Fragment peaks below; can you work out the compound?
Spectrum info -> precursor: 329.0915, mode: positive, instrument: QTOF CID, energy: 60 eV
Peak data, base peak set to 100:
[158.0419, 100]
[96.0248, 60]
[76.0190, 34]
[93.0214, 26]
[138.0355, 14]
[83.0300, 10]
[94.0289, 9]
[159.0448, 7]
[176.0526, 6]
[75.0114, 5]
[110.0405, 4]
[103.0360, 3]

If [M+H]+ is correct, the neutral compound is 329.0915 - 1.0073 = 328.0842 Da.
83 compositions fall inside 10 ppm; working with C15H12F4N2O2 (+2.2 ppm; RDBE 9).
The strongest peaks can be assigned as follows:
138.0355 C7H5FNO+, loss of C8H8F3NO
110.0405 C6H5FN+, loss of C9H8F3NO2
94.0289 C5H4NO+, loss of C10H9F4NO
93.0214 C5H3NO+, loss of C10H10F4NO
83.0300 C2H5F2O+, loss of C13H8F2N2O
Candidate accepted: CN(C(=O)c1cc(OCC(F)F)ccn1)c1ccc(F)c(F)c1, C15H12F4N2O2.
